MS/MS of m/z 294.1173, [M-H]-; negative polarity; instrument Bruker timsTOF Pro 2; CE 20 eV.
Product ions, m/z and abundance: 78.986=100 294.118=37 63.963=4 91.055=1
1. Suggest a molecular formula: C15H21NO3S
2. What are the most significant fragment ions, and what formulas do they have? 78.986 CH3O2S-; 63.963 O2S-
3. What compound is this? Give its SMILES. CS(=O)(=O)CCC(=O)NC(Cc1ccccc1)C1CC1
